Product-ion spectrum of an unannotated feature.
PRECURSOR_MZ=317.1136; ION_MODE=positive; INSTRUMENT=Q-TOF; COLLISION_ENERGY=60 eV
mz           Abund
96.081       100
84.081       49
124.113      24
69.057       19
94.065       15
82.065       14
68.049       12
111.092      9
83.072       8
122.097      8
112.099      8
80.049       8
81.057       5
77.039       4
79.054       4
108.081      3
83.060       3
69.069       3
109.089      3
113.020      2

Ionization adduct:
[M+H]+
Formula:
C14H18F2N2O2S
Groups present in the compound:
tertiary amine; sulfonamide; benzene ring; piperidine; pyrrolidine; aryl fluoride
Report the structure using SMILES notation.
C1(NS(=O)(=O)c2cc(F)cc(F)c2)CCN2CCCCC12
